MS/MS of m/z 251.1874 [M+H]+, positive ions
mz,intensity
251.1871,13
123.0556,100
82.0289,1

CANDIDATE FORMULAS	C10H23FN4O2 (-1.5 ppm), C13H22N4O (+3.0 ppm), C11H27N2O2P (-3.6 ppm), C12H27ClN2O (-4.3 ppm); 5 CHNOPSFCl formulas within 10 ppm
FORMULA	C13H22N4O
FRAGMENTS	123.0556 C6H7N2O+
NAME	1,5-dimethyl-N-propyl-N-(pyrrolidin-3-yl)-1H-pyrazole-4-carboxamide
SMILES	CCCN(C(=O)c1cnn(C)c1C)C1CCNC1
INSTRUMENT	Bruker timsTOF Pro 2
COLLISION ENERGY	20/40/60 eV combined
CCS	162.0
